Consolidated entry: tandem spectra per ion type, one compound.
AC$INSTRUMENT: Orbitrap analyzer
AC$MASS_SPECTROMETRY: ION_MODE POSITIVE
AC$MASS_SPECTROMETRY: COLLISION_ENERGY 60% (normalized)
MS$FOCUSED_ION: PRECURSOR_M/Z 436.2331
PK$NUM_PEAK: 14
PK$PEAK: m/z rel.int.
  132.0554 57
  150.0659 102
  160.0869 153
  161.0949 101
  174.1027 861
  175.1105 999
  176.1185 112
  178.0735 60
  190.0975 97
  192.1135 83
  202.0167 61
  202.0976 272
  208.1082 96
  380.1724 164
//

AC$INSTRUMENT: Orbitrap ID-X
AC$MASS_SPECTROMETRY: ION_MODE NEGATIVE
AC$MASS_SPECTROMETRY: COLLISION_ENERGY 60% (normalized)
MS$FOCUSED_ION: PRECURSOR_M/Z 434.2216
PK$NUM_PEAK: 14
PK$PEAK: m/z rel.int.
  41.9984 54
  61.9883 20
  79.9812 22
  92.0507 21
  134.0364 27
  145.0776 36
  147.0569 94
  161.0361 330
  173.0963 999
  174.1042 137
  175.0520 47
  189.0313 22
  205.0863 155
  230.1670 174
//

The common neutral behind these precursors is 435.2258 from 436.2331 as [M+H]+; 435.2289 from 434.2216 as [M-H]-.
Empirical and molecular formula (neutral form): C24H29N5O3. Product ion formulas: from the [M+H]+ precursor, 380.1724 C20H22N5O3+; 202.0976 C11H12N3O+; 176.1185 C10H14N3+; 175.1105 C10H13N3+; 174.1027 C10H12N3+. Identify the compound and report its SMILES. Cc1nn(C(C)(C)C)c2nc(C(C)C)cc(C(=O)Nc3ccc4c(c3)OCC(=O)N4C)c12.
